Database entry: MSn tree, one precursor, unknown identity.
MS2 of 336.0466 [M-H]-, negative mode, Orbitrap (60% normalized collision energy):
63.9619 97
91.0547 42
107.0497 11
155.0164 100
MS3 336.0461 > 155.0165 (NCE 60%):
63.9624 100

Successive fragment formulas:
C16H15ClNO3S- -(C9H8ClNO)-> C7H7O2S-
{"formula": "C16H16ClNO3S", "smiles": "Cc1ccc(S(=O)(=O)CCC(=O)Nc2ccc(Cl)cc2)cc1"}
